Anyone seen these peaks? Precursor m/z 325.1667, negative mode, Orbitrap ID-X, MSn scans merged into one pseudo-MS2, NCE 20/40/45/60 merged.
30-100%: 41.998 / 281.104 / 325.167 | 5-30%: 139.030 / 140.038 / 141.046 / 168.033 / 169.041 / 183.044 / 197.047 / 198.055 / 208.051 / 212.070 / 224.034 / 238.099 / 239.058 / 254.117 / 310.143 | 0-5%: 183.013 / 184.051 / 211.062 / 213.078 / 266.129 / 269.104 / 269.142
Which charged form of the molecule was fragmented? [M-H]-. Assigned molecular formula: C18H22N4O2. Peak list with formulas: 281.104 C15H13N4O2-; 239.058 C12H7N4O2-; 41.998 CNO-. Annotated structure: CCC(=O)Nc1nn(CC(C)C)c2nc3ccc(OC)cc3cc12.
